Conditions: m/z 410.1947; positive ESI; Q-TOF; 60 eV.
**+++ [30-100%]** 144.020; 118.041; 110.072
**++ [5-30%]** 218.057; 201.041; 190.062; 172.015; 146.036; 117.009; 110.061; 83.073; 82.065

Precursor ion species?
[M+H]+
Formula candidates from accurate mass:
C20H23N7O3 (+2.9 ppm), C12H30F3N7OS2 (-7.6 ppm), C11H30F2N7O3PS (+9.2 ppm); 98 CHNOPSFCl formulas within 10 ppm
Which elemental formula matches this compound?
C20H23N7O3
Label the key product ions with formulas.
144.020 C7H2N3O+, 118.041 C6H4N3+, 110.072 C5H8N3+
What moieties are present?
ester, amide, piperidine, pyrazole, pyrimidine
Best-matching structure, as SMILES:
c1cnc2c(C(=O)OCC)cnn2c1C(=O)N1CCC(N(C)c2cccnn2)CC1
